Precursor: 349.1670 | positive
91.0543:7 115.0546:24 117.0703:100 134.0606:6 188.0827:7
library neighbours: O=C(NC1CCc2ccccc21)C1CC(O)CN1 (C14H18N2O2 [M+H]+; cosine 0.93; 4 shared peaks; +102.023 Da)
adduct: [M+H]+
candidate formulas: C16H28O6S (-2.7 ppm), C20H20N4O2 (+3.2 ppm), C14H22F2N4O4 (-3.4 ppm), C12H25ClN8S (-4.1 ppm), C14H27F3O4S (+4.3 ppm); 59 CHNOPSFCl formulas within 10 ppm
formula: C20H20N4O2
smiles: COc1ccc(-c2nc(CNC(=O)C3(c4ccccc4)CC3)n[nH]2)cc1
instrument: Bruker timsTOF Pro 2
collision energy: 40 eV
ccs: 191.4
